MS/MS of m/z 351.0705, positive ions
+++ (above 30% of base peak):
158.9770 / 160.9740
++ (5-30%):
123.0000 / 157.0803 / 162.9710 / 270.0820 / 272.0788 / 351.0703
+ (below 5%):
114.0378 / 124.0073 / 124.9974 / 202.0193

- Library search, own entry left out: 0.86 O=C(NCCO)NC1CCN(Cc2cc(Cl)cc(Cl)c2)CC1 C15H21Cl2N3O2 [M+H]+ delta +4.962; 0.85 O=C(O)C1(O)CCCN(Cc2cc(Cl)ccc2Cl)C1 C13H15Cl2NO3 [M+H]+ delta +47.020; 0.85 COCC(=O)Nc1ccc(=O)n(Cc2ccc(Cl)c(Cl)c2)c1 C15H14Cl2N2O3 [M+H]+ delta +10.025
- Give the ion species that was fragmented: [M+H]+
- Composition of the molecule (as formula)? C14H20Cl2N2O2S
- Resolved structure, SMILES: CC(N)C1CCCN(S(=O)(=O)Cc2ccc(Cl)c(Cl)c2)C1
- Instrument: Bruker timsTOF Pro 2
- Collision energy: 20/40/60 eV combined
- CCS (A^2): 178.9
